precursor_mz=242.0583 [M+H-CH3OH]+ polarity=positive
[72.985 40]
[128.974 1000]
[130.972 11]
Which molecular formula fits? C12H16ClNO4
Q: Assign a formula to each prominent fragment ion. 128.974 C5H2ClO2+, 72.985 C3H2Cl+
So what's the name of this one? 4-(5-chlorofuran-2-carbonyl)-3-(2-methoxyethyl)morpholine
Proposed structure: C1COCC(CCOC)N1C(=O)c1ccc(Cl)o1
Instrument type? Bruker timsTOF Pro 2
Collision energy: 40 eV
Collision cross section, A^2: 147.3
